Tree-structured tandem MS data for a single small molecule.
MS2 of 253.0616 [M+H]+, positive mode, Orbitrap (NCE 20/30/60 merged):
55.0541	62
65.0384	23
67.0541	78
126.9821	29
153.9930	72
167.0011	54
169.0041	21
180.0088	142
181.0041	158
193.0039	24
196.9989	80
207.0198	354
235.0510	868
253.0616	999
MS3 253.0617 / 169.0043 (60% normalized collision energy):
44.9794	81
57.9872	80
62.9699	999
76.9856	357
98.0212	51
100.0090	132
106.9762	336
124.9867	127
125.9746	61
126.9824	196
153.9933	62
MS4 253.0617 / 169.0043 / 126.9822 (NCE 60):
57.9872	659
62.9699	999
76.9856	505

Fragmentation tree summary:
C9H12F3N2OS+, minus C5H8O gives C4H4F3N2S+, minus CH2N2 gives C3H2F3S+
1. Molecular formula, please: C9H11F3N2OS
2. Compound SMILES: OC1CCCN(c2ncc(C(F)(F)F)s2)C1
